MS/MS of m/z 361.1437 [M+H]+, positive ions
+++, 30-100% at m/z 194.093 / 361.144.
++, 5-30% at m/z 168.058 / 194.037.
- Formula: C18H21ClN4O2
- What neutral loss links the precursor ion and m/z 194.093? C9H10ClN
- Compound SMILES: O=C(Nc1ccnn1CC1CCOC1)N1CCc2c(Cl)cccc2C1
- MS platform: Bruker timsTOF Pro 2
- Which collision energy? 20 eV
- Collision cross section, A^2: 187.3
